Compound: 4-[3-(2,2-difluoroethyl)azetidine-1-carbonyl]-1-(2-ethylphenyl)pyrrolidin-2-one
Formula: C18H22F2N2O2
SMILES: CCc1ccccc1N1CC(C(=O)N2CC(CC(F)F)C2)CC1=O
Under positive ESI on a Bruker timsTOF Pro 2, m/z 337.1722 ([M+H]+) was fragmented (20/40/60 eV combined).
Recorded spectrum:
[134.0975, 100]
[119.0736, 57]
[337.1723, 39] = C18H23F2N2O2+
[118.0661, 16]
[204.0840, 13] = C9H12F2NO2+
[91.0546, 2] = C7H7+
CCS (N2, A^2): 181.3
